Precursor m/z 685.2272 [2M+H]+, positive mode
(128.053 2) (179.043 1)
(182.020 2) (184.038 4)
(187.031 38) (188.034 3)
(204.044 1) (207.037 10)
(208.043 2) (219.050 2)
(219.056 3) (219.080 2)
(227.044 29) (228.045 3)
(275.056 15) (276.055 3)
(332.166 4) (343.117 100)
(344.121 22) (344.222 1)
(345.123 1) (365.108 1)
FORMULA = C15H14F4N4O
RDBE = 9
GROUPS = amide; benzene ring; trifluoromethyl; aryl fluoride
SMILES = O=C(NC1CCCC1)c1nnn(-c2ccccc2F)c1C(F)(F)F
INSTRUMENT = Bruker timsTOF Pro 2
COLLISION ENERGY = 20/40/60 eV combined
CCS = 251.0
